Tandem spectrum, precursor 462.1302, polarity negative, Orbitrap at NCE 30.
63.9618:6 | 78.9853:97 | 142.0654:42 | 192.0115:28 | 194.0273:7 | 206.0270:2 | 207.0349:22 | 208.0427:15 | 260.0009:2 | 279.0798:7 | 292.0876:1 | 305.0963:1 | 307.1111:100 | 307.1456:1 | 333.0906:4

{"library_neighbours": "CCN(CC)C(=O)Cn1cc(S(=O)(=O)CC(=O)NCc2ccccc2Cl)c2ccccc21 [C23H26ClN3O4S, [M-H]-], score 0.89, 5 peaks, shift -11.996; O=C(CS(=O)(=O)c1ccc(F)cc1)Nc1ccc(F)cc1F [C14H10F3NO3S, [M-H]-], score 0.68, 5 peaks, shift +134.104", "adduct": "[M-H]-", "candidate_formulas": "C18H22FN9OS2 (+0.4 ppm), C22H23F2N3O4S (-0.6 ppm), C24H24ClF2NO4 (+2.8 ppm), C14H22FN9O6S (-5.0 ppm); 143 CHNOPSFCl formulas within 5 ppm", "formula": "C22H23F2N3O4S", "smiles": "c1cccc2c(S(=O)(=O)CC(=O)Nc3ccc(F)cc3F)cn(CC(=O)N(CC)CC)c12"}
